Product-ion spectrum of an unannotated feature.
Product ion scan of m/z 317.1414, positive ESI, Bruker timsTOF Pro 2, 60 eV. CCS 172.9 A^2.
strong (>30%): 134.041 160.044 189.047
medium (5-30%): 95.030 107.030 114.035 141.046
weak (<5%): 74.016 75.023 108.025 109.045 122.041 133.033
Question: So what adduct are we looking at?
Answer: [M+H]+
Question: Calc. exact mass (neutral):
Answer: 316.1336
Question: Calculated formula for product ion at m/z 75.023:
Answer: C6H3+
Question: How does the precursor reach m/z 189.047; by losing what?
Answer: C6H12N2O
Question: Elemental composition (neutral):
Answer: C16H17FN4O2
Question: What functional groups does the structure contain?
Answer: amide; lactam; benzene ring; pyrazole; aryl fluoride
Question: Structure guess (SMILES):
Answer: CN1CCC(N(C)C(=O)c2ccn(-c3ccc(F)cc3)n2)C1=O
